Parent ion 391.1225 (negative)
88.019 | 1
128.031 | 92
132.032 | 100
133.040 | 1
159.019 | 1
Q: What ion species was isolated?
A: [M+HCOO]-
Q: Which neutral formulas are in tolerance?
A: C17H16F2N4O2 (+0.5 ppm), C16H23FO5S (-2.1 ppm), C9H20F2N6O4S (+2.4 ppm), C21H24Cl2 (-3.5 ppm); 41 CHNOPSFCl formulas within 5 ppm
Q: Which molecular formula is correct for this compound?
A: C17H16F2N4O2
Q: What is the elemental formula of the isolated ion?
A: C18H17F2N4O4-
Q: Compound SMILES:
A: CN(C)Cc1noc2ccc(NC(=O)Nc3c(F)cccc3F)cc12
Q: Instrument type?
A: Orbitrap ID-X
Q: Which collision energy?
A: NCE 60%
